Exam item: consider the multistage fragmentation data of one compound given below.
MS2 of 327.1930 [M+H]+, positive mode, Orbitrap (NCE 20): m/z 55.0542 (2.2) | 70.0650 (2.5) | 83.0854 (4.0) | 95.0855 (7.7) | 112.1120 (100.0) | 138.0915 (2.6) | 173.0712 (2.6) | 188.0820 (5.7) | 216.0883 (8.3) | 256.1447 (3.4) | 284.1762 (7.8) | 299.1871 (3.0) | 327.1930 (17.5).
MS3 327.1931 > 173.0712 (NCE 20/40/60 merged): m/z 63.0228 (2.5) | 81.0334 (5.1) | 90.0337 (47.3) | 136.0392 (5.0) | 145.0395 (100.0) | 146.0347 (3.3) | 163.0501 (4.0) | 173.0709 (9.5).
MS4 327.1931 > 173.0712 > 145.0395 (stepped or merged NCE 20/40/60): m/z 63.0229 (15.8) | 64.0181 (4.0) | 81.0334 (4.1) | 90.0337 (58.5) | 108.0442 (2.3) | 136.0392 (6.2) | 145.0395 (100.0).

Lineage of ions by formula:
C17H23N6O+ -(C7H14N4)-> C10H9N2O+ -(C2H4)-> C8H5N2O+
{"formula": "C17H22N6O", "smiles": "CCn1nnnc1-c1cccc(NC(=O)N2CCC(C3CC3)C2)c1"}
